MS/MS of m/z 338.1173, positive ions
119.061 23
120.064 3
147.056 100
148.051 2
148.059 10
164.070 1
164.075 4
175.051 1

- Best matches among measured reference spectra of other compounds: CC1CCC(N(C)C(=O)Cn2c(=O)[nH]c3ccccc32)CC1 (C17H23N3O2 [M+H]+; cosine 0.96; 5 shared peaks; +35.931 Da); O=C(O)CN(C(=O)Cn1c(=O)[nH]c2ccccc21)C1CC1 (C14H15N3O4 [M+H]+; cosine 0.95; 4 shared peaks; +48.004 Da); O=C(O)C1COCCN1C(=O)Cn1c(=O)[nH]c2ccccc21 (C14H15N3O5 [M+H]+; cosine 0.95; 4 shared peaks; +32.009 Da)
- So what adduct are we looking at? [M+H]+
- Exact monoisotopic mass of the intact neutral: 337.1096
- Formulas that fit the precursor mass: C15H19N3O4S (+1.2 ppm), C7H19Cl2F2N9 (-2.5 ppm), C12H17F6NO3 (-3.7 ppm), C20H16FNO3 (-4.1 ppm), C9H19ClF3N5O3 (-8.4 ppm); 67 CHNOPSFCl formulas within 10 ppm
- Which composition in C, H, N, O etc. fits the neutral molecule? C15H19N3O4S
- Please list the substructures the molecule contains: amide, sulfone, benzene ring, imidazole
- Identify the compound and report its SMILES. c1cccc2[nH]c(=O)n(CC(=O)N3CCC(C)S(=O)(=O)CC3)c12
- Which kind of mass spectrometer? Bruker timsTOF Pro 2
- Energy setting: 40 eV
- CCS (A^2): 171.4
